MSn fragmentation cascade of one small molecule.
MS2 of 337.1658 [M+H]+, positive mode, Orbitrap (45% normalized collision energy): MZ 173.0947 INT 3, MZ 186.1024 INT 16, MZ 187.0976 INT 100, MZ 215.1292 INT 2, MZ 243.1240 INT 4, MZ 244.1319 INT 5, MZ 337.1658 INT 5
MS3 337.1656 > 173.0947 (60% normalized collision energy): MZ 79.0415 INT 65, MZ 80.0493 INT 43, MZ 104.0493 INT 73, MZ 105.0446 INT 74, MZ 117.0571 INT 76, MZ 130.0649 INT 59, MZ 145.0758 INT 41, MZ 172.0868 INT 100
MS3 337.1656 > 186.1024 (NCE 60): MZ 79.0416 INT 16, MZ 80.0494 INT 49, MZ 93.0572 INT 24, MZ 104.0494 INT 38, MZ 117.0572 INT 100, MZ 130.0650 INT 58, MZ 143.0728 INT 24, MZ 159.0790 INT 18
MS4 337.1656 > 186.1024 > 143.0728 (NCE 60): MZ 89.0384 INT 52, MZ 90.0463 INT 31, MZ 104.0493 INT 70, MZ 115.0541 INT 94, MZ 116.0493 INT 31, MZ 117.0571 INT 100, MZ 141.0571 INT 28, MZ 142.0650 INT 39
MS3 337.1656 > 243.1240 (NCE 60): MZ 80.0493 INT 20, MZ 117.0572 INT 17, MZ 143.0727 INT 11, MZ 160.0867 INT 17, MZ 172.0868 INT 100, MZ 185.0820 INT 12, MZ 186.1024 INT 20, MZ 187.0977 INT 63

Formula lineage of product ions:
C19H21N4O2+ -(C9H10NO2)-> C10H11N3+
C19H21N4O2+ -(C6H6O)-> C13H15N4O+
Q: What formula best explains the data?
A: C19H20N4O2
Q: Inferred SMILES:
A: c1ccccc1OC(C)C(=O)NCc1cc(-c2ccncc2)nn1C
